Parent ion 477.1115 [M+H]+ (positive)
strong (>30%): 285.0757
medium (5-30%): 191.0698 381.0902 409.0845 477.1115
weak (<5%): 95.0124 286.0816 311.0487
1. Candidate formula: C25H20N2O6S
2. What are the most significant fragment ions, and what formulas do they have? 381.0902 C20H17N2O4S+; 285.0757 C16H13O5+; 191.0698 C11H11O3+
3. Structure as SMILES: COc1ccc(OC)c(C2C(C(=O)c3ccco3)=C(O)C(=O)N2c2nc3ccc(C)cc3s2)c1
4. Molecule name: 5-(2,5-dimethoxyphenyl)-4-(2-furoyl)-3-hydroxy-1-(6-methyl-1,3-benzothiazol-2-yl)-1,5-dihydro-2H-pyrrol-2-one
5. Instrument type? Orbitrap ID-X
6. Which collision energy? NCE 20
